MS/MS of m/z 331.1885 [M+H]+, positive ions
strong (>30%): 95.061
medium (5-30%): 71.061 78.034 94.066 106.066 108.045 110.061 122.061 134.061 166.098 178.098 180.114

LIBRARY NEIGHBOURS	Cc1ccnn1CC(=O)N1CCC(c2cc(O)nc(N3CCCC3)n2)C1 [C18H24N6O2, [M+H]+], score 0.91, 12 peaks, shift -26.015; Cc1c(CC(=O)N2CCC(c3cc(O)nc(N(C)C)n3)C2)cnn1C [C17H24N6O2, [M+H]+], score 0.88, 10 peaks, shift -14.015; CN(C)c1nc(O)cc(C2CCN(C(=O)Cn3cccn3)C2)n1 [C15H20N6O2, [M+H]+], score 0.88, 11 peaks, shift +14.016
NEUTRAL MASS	330.1804
CANDIDATE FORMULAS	C11H25F3N6S (-0.4 ppm), C16H22N6O2 (+2.4 ppm), C8H27ClN10S (-5.2 ppm), C13H26N6O2S (-7.8 ppm), C9H27N6O5P (+9.6 ppm); 38 CHNOPSFCl formulas within 10 ppm
FORMULA	C16H22N6O2
SMILES	Cc1ccn(CC(=O)N2CCC(c3cc(O)nc(N(C)C)n3)C2)n1
INSTRUMENT	Bruker timsTOF Pro 2
COLLISION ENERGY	60 eV
CCS	169.1
